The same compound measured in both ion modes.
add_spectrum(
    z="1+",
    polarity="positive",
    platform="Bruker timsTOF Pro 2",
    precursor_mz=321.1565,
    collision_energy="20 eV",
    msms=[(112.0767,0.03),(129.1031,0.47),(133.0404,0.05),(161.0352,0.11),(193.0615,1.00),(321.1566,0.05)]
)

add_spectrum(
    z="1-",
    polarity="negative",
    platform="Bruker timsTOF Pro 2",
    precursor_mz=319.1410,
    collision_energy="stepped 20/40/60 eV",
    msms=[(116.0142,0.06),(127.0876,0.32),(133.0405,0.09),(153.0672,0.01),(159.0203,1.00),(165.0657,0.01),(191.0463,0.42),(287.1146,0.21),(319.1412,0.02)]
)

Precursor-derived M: 320.1492 from 321.1565 as [M+H]+, 320.1483 from 319.1410 as [M-H]-.
Q: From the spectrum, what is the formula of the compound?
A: C15H20N4O4
Q: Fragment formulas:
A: from the [M+H]+ precursor, 193.0615 C9H9N2O3+; 161.0352 C8H5N2O2+; 133.0404 C7H5N2O+; 129.1031 C6H13N2O+
Q: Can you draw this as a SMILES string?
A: COC(=O)Cc1cccc(NC(=O)N2CCCC(C(N)=O)C2)n1
